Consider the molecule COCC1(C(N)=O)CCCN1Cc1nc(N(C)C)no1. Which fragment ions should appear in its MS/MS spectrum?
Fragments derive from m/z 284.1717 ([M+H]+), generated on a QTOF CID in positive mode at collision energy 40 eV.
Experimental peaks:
data = [(114.092, 100, "C6H12NO+"), (126.092, 24, "C7H12NO+"), (82.066, 10, "C5H8N+"), (96.082, 4, "C6H10N+"), (98.061, 3, "C5H8NO+"), (139.087, 3, "C7H11N2O+"), (128.108, 3, "C7H14NO+")]
